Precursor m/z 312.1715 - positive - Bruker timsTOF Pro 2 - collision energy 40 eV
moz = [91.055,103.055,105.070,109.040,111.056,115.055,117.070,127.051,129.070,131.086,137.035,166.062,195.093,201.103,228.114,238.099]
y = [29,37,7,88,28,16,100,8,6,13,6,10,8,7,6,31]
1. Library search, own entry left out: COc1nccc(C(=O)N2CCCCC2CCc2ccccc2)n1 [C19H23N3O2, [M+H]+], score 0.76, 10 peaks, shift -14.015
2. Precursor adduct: [M+H]+
3. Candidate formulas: C13H24F3N3S (-0.3 ppm), C9H23FN7O2P (+2.4 ppm), C18H21N3O2 (+2.7 ppm), C13H27FNO4P (-6.3 ppm), C12H26ClN3O4 (+9.8 ppm); 25 CHNOPSFCl formulas within 10 ppm
4. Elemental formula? C18H21N3O2
5. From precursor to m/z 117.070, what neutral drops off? C9H13N3O2
6. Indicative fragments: 91.055 = benzyl/tropylium
7. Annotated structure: COc1nccc(C(=O)N2CC(c3ccccc3)CC2(C)C)n1
